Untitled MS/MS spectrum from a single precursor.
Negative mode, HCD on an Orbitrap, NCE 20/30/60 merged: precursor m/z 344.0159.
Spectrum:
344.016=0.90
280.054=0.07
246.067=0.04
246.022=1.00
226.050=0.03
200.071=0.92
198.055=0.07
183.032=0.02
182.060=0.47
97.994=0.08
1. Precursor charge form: [M-H]-
2. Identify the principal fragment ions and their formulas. 246.022 C12H8NO3S-; 182.060 C12H8NO-; 97.994 C3H2N2S-
3. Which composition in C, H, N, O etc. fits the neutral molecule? C15H11N3O3S2
4. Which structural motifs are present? lactam; aniline nitrogen; sulfonamide; benzene ring; thiazole
5. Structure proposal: CN1C(=O)c2cccc3c(S(=O)(=O)Nc4nccs4)ccc1c23
6. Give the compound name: 1-methyl-2-oxo-N-(1,3-thiazol-2-yl)-1,2-dihydrobenzo[cd]indole-6-sulfonamide
